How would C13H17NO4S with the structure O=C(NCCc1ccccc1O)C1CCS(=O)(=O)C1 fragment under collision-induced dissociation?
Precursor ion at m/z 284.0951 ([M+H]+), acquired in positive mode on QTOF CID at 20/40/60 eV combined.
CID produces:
121.0659;100% "C8H9O+", 284.0956;64% "C13H18NO4S+", 103.0553;22% "C8H7+", 77.0396;18% "C6H5+", 138.0923;10% "C8H12NO+", 91.0553;9% "C7H7+", 147.0118;9% "C5H7O3S+", 93.0710;8% "C7H9+", 129.0013;8% "C5H5O2S+", 85.0120;3%
CCS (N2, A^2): 163.3
